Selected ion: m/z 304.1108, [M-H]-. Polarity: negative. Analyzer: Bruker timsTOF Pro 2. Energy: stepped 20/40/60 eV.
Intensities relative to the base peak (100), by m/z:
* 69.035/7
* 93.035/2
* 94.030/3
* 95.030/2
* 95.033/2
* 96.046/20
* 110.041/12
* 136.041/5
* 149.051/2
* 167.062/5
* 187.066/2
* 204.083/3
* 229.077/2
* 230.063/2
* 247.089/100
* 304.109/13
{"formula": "C15H16FN3O3", "groups": "amide; aniline nitrogen; urea; benzene ring; furan; aryl fluoride", "smiles": "CNC(=O)NC(=O)CN(Cc1ccco1)c1cccc(F)c1", "name": "1-{2-[(3-fluorophenyl)[(furan-2-yl)methyl]amino]acetyl}-3-methylurea"}
